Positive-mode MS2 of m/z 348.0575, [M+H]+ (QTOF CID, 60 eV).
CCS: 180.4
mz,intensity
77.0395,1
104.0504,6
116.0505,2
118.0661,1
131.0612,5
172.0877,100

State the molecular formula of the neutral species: C16H14ClN3O2S
Identify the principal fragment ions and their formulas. 172.0877 C10H10N3+
Canonical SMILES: c1cc(Cl)cc(S(=O)(=O)Cc2nnc(-c3ccccc3)n2C)c1
